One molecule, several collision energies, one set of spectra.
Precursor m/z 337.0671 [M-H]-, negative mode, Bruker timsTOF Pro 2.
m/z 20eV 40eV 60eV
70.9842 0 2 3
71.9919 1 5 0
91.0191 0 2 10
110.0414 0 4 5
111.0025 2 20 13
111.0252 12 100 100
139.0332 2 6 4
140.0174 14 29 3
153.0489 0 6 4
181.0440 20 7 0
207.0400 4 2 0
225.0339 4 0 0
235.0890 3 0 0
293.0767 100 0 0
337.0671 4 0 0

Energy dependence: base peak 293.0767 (C14H14FN2O2S-) at low CE -> 111.0252 (C6H4FO-) at high CE.
Q: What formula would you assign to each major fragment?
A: 293.0767 C14H14FN2O2S-; 181.0440 C8H9N2OS-; 111.0252 C6H4FO-; 111.0025 C4H3N2S-; 91.0191 C6H3O-
Q: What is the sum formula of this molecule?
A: C15H15FN2O4S
Q: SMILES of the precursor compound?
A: CC(C)(Oc1ccc(F)cc1)C(=O)NCc1nc(C(=O)O)cs1
